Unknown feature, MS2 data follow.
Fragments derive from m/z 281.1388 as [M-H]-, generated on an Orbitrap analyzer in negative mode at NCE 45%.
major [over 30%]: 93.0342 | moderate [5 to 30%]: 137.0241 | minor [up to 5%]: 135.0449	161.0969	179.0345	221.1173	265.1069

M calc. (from [M-H]-): 281.1388 + 1.0073 = 282.1461 Da
Note: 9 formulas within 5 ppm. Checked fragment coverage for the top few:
C13H24F2O2S -1.5 ppm, 21%
C15H22O5 -2.3 ppm, 98%
C16H23FOS +2.5 ppm, 79%
C8H19FN6O4 +3.2 ppm, 6%
The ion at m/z 137.0241 discriminates the candidates: C15H22O5 gives C7H5O3-, while C16H23FOS offers no subformula.
Fragment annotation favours C15H22O5, with a -2.3 ppm error and RDBE of 5.
Breaking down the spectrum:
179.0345 C9H7O4-, loss of C6H14O
137.0241 C7H5O3-, loss of C8H16O2
93.0342 C6H5O-, loss of C9H16O4
Substructure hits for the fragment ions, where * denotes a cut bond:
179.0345 *C(C)(O)c1ccc(C(=O)O)cc1O
137.0241 *c1ccc(C(=O)O)cc1O
93.0342 *c1ccc(*)c(O)c1
Identify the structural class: Lipids and lipid-like molecules > Prenol lipids > Sesquiterpenoids
Q: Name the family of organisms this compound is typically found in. Trichocomaceae
Best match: Hydroxysydonic acid (C15H22O5), SMILES C(=O)(O)c1ccc(C(C)(O)CCCC(C)(C)O)c(O)c1
